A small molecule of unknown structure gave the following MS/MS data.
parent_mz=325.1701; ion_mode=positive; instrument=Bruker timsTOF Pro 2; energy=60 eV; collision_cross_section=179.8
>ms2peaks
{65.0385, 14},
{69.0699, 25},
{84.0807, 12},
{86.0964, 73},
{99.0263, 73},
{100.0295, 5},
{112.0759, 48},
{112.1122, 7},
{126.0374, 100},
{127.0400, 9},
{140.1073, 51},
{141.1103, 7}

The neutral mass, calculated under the [M+H]+ assumption, is 325.1701 - 1.0073 = 324.1628 Da.
10 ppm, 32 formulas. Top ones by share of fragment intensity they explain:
C12H25FN4O3S -1.0 ppm, 95%
C15H24N4O2S +2.5 ppm, 95%
C13H29N2O3PS -2.6 ppm, 95%
Rather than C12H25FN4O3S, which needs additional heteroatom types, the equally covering C15H24N4O2S is selected (+2.5 ppm, RDBE 6).
Here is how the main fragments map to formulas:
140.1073 C8H14NO+, loss of C7H11N3OS
126.0374 C6H8NS+, loss of C9H17N3O2
112.1122 C7H14N+, loss of C8H11N3O2S
112.0759 C6H10NO+, loss of C9H15N3OS
86.0964 C5H12N+, loss of C10H13N3O2S
84.0807 C5H10N+, loss of C10H15N3O2S; tetrahydropyridinium (piperidine type)
69.0699 C5H9+, loss of C10H16N4O2S
65.0385 C5H5+, loss of C10H20N4O2S
Fragment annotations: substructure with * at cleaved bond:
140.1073 *CCC(=O)N1CCCCC1
126.0374 *Cc1ncc(CC)s1
112.0759 *C(=O)N1CCCCC1
86.0964 *N1CCCCC1
Structure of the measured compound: 3-[(5-ethyl-1,3-thiazol-2-yl)methyl]-1-[3-oxo-3-(piperidin-1-yl)propyl]urea, C15H24N4O2S, CCc1cnc(CNC(=O)NCCC(=O)N2CCCCC2)s1.
